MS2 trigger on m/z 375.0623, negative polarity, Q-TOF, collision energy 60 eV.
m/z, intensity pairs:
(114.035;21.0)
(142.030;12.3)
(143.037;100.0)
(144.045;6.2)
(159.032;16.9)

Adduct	[M-H]-
Formula	C18H14F2N2O3S
Smiles	N1(S(=O)(=O)c2ccc3[nH]c(=O)ccc3c2)CCc2c(F)cc(F)cc2C1
Name	6-[(5,7-difluoro-1,2,3,4-tetrahydroisoquinolin-2-yl)sulfonyl]-1,2-dihydroquinolin-2-one
